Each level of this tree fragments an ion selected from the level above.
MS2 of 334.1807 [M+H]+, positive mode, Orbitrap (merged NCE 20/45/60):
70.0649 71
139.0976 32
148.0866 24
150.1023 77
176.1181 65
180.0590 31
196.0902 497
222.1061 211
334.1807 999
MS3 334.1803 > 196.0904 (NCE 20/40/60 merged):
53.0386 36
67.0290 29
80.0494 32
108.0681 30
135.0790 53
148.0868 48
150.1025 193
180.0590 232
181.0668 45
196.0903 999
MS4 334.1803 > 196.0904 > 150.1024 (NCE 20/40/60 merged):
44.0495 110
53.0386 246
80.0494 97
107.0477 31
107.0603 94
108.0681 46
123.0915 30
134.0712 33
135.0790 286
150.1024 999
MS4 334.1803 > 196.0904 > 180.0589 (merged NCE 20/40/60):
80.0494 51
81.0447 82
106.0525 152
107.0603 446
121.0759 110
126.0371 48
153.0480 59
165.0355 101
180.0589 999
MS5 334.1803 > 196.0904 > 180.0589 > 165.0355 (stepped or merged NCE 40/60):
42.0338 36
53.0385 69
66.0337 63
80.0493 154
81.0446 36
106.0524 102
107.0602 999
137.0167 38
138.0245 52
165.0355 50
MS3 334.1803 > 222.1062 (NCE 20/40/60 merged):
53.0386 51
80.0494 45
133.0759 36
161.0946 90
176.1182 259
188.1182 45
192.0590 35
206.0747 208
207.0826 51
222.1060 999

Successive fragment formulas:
C15H24N7S+ -(C6H10N4)-> C9H14N3S+ -(CH2S)-> C8H12N3+
C15H24N7S+ -(C6H10N4)-> C9H14N3S+ -(CH4)-> C8H10N3S+ -(CH3)-> C7H7N3S+
C15H24N7S+ -(C4H8N4)-> C11H16N3S+
Write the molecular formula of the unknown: C15H23N7S
What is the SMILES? CCc1cc(N2CCN(CCn3nccn3)CC2)nc(SC)n1
